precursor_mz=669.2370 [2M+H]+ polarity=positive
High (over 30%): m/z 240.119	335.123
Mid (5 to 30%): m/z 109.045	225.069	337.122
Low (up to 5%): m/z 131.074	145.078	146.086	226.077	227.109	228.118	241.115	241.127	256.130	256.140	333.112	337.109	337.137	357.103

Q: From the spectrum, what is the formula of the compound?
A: C17H19FN2O2S
Q: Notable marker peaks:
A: 109.045 = fluorobenzyl
Q: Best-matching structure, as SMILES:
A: CS(=O)(=O)N1CCc2c(cccc2NCc2cccc(F)c2)C1
Q: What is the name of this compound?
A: N-[(3-fluorophenyl)methyl]-2-methanesulfonyl-1,2,3,4-tetrahydroisoquinolin-5-amine
Q: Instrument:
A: Bruker timsTOF Pro 2
Q: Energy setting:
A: stepped 20/40/60 eV
Q: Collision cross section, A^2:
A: 238.0
